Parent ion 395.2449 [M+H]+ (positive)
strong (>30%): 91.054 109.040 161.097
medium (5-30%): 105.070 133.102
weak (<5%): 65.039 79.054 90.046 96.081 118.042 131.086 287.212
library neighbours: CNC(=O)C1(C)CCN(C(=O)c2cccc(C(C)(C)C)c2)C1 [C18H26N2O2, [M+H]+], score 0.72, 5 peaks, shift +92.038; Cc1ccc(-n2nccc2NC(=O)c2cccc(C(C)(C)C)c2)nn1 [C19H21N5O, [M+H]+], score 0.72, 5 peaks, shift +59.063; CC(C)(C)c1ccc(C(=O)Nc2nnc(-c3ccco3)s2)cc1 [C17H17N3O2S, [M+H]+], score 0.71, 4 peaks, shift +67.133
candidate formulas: C14H32FN8O2P (+1.6 ppm), C23H30N4O2 (+1.9 ppm), C19H35FO7 (+2.4 ppm), C18H36FN2O4P (-5.2 ppm), C19H36ClFN2O3 (-5.6 ppm); 45 CHNOPSFCl formulas within 10 ppm
formula: C23H30N4O2
fragments: 161.097 C11H13O+, 133.102 C10H13+, 109.040 C5H5N2O+, 105.070 C8H9+, 91.054 C7H7+
diagnostic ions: 91.054 = benzyl/tropylium
groups: amide; benzene ring; pyrrolidine; pyrazole
name: 2-(4-butylbenzoyl)-7-(3-methyl-1H-pyrazole-5-carbonyl)-2,7-diazaspiro[4.4]nonane
smiles: CCCCc1ccc(C(=O)N2CCC3(CCN(C(=O)c4cc(C)n[nH]4)C3)C2)cc1
instrument: Bruker timsTOF Pro 2
collision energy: 60 eV
ccs: 205.1
